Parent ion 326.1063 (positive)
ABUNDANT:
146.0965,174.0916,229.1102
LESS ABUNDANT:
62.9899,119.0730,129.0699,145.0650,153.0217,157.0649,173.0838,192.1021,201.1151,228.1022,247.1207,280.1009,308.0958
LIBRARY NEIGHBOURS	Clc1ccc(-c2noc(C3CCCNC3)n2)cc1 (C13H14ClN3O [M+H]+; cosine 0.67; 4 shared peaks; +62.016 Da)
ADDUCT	[M+H]+
CANDIDATE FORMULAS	C14H17FN3O3P (-0.4 ppm), C11H15F4N5S (+1.8 ppm), C15H19NO5S (+1.9 ppm), C17H21Cl2NO (-3.1 ppm), C12H18ClF2N3O3 (-4.5 ppm); 27 CHNOPSFCl formulas within 5 ppm
FORMULA	C15H19NO5S
GROUPS	carboxylic acid; amide; sulfone; benzene ring; pyrrolidine
SMILES	c1cccc(C2CN(C(=O)C(C)S(C)(=O)=O)CC2C(=O)O)c1
INSTRUMENT	Orbitrap ID-X
COLLISION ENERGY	NCE 30%
